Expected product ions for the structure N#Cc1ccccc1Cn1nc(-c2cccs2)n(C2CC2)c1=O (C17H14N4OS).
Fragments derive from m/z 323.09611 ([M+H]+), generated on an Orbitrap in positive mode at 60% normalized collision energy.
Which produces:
# +++, 30-100%
116.04915
# ++, 5-30%
134.05978; 174.06627; 89.03817
# +, 0-5%
110.00560; 131.06006; 206.03836; 192.02260
